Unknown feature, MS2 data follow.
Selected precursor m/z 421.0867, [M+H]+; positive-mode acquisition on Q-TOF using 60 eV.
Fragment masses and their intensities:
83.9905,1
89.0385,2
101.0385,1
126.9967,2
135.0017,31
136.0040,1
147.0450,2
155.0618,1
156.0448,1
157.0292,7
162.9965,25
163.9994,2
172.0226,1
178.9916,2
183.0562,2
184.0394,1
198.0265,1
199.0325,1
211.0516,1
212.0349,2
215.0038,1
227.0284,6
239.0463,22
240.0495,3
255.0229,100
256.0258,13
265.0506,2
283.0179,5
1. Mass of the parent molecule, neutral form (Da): 420.0780
2. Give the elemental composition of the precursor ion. C22H17N2O5S+
3. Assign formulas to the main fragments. 255.0229 C13H7N2O2S+, 227.0284 C12H7N2OS+, 157.0292 C10H5O2+
4. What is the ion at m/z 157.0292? C10H5O2+
5. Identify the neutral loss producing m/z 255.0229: C9H10O3
6. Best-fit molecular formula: C22H16N2O5S
7. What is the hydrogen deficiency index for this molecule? 16
8. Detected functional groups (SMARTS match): lactam; phenol; benzene ring; thiazole
9. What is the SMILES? CCOc1cc(C2c3c(oc4ccccc4c3=O)C(=O)N2c2nccs2)ccc1O
